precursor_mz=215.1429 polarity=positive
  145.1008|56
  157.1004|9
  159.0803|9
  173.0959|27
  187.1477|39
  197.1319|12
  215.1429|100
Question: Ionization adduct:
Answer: [M+H-2H2O]+
Question: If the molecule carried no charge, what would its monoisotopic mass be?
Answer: 250.1569
Question: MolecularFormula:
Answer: C15H22O3
Question: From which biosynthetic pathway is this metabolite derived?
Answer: Terpenoids > Sesquiterpenoids
Question: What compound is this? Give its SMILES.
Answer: CC1=CC(=O)C(=C(C)C)CC2(O)C1CCC2(C)O
Question: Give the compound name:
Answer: Procurcumadiol
Question: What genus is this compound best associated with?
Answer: Curcuma
Question: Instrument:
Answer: Orbitrap ID-X
Question: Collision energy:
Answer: NCE 20
